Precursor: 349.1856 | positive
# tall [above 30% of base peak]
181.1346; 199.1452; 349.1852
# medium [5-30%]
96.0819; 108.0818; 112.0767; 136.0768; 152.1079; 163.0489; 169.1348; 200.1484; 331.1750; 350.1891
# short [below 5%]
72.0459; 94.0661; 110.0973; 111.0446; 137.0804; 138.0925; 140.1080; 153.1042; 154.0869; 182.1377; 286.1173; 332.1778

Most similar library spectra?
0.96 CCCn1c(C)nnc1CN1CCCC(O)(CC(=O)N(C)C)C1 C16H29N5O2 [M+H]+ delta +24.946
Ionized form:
[M+H]+
Formulas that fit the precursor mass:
C12H24F4N4O3 (-0.4 ppm), C15H23F3N4O2 (+2.9 ppm), C20H26ClFN2 (+4.2 ppm), C12H24N6O6 (+7.4 ppm), C10H21F5N8 (-7.5 ppm); 43 CHNOPSFCl formulas within 10 ppm
Based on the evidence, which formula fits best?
C15H23F3N4O2
What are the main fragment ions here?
331.1750 C15H22F3N4O+, 199.1452 C10H19N2O2+, 112.0767 C6H10NO+
Write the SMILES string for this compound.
CN(C)C(=O)CC1(O)CCCN(Cc2nccn2CC(F)(F)F)C1
Instrument:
Bruker timsTOF Pro 2
CE:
20/40/60 eV combined
Collision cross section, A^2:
174.2
